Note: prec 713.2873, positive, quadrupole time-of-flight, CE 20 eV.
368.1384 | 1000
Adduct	[2M+Na]+
Formula	C18H20FN3O3
Rdbe	10
